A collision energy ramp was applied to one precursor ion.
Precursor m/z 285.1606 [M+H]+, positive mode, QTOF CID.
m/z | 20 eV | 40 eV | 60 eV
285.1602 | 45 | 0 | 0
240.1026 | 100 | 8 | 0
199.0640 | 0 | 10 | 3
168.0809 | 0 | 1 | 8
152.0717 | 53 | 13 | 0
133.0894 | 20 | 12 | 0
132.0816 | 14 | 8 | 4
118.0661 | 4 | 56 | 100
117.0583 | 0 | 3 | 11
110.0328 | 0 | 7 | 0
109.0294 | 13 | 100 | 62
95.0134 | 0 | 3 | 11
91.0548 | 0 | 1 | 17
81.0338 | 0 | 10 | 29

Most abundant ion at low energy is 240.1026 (C15H14NO2+); at high energy it is 118.0661 (C8H8N+).
Q: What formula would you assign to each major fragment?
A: 240.1026 C15H14NO2+; 152.0717 C8H10NO2+; 133.0894 C9H11N+; 132.0816 C9H10N+; 118.0661 C8H8N+; 117.0583 C8H7N+; 109.0294 C6H5O2+; 95.0134 C5H3O2+
Q: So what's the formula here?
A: C17H20N2O2
Q: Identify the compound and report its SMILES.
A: c1ccc2c(c1)N(Cc1occc1C(=O)NCC)C(C)C2
